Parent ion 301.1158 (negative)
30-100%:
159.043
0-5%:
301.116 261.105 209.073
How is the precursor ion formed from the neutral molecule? [M-H]-. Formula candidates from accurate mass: C9H18ClF3N6 (-0.9 ppm), C19H20ClF (-2.3 ppm), C14H17F3N2O2 (-3.8 ppm), C9H23N2O7P (-4.0 ppm), C13H23N2O2PS (+4.3 ppm); 42 CHNOPSFCl formulas within 10 ppm. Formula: C14H17F3N2O2. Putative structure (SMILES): COC1CNCC1NC(=O)Cc1ccccc1C(F)(F)F. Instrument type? Bruker timsTOF Pro 2. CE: 20/40 eV combined. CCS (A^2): 166.2.
